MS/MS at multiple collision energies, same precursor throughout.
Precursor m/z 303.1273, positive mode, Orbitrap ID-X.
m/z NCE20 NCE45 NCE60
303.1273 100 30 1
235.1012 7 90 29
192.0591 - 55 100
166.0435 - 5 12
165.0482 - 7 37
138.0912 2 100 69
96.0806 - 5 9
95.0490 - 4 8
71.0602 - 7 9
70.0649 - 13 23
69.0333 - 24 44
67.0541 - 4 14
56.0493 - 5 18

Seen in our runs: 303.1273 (C15H19N4OS+) tops the low-energy scan, 192.0591 (C9H10N3S+) tops the high-energy scan.
Adduct	[M+H]+
Fragments	235.1012 C11H15N4S+; 192.0591 C9H10N3S+; 166.0435 C7H8N3S+; 138.0912 C8H12NO+; 70.0649 C4H8N+; 69.0333 C4H5O+; 56.0493 C3H6N+
Formula	C15H18N4OS
Smiles	Cc1csc2c(N3CCN(C(=O)C4CC4)CC3)ncnc12
